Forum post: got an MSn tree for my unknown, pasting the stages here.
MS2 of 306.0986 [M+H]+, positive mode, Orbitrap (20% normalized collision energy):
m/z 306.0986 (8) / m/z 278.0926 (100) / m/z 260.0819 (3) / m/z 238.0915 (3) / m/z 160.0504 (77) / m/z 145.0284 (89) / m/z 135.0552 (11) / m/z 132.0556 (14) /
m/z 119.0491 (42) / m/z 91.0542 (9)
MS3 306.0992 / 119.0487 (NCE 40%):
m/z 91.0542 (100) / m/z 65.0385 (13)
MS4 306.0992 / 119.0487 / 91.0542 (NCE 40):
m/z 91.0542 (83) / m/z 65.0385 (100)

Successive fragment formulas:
C16H12N5O2+, minus C8H5N5O gives C8H7O+, minus CO gives C7H7+
{"formula": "C16H11N5O2", "smiles": "O=C(Nc1cccc(-c2nn[nH]n2)c1)c1cc2ccccc2o1"}
